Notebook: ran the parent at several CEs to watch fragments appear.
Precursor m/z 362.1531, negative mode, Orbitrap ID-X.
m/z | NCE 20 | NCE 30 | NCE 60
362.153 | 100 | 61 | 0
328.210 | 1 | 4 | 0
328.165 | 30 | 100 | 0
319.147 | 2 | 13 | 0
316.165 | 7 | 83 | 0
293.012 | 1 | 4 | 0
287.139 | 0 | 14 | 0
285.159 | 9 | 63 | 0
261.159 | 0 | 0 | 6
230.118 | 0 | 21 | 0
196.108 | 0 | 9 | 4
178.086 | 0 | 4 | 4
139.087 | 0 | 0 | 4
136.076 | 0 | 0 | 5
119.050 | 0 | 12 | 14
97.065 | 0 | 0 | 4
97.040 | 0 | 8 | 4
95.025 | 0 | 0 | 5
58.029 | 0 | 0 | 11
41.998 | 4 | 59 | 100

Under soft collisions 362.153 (C18H24N3O3S-) leads; under hard collisions 41.998 (CNO-) leads.
{"adduct": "[M-H]-", "fragments": "328.165 C18H22N3O3-; 319.147 C17H23N2O2S-; 316.165 C17H22N3O3-; 287.139 C16H19N2O3-; 285.159 C17H21N2O2-; 230.118 C14H16NO2-; 119.050 C8H7O-; 58.029 C2H4NO-", "formula": "C18H25N3O3S", "class": "Biotin and derivatives", "name": "Biotinyl tyramide", "smiles": "O=C(CCCCC1SCC2NC(=O)NC21)NCCc1ccc(O)cc1"}
